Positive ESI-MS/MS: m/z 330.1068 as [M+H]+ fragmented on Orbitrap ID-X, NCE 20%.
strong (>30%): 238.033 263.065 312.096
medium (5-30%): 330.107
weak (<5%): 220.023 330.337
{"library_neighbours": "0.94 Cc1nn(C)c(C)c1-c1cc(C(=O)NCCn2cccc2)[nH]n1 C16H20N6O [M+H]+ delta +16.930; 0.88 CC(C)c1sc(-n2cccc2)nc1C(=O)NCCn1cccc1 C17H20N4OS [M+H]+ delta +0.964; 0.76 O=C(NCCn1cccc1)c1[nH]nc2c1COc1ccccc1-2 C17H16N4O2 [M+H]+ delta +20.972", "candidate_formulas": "C17H16FN3OS (-0.9 ppm), C9H20N3O8P (+2.2 ppm), C12H19F3NO4P (-2.6 ppm), C8H16F5N3O5 (-4.5 ppm); 31 CHNOPSFCl formulas within 5 ppm", "formula": "C17H16FN3OS", "fragments": "312.096 C17H15FN3S+, 263.065 C13H12FN2OS+, 220.023 C11H7FNOS+", "groups": "amide, benzene ring, thiazole, aryl fluoride", "smiles": "Cc1nc(C(=O)NCCn2cccc2)c(-c2ccc(F)cc2)s1"}
